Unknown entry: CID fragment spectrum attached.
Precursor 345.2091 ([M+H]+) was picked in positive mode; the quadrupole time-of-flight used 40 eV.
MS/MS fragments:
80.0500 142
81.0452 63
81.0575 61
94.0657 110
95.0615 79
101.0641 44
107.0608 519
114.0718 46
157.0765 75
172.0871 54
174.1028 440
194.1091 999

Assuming [M+H]+, what neutral mass results? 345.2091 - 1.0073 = 344.2018 Da.
Filtering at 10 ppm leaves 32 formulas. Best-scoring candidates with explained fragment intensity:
C21H29ClN2 -0.3 ppm, 97%
C19H25FN4O +1.7 ppm, 100%
C17H30FN2O2P -3.1 ppm, 97%
C19H28N4S -4.8 ppm, 97%
C22H24N4 +5.0 ppm, 97%
Result: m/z 114.0718 explained (C6H9FN+, C19H25FN4O); not explained (C22H24N4).
Consensus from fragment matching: C19H25FN4O (+1.7 ppm error, RDBE 9).
With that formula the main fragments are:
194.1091 C10H13FN3+, loss of C9H13NO
174.1028 C10H12N3+, loss of C9H14FNO
172.0871 C10H10N3+, loss of C9H16FNO
157.0765 C10H9N2+, loss of C9H17FN2O
107.0608 C6H7N2+, loss of C13H19FN2O
81.0452 C4H5N2+, loss of C15H21FN2O
80.0500 C5H6N+, loss of C14H20FN3O
Annotation: c1ccnc(CN2CC(F)CC2CN(C)Cc2ccc(CO)cc2)n1, C19H25FN4O
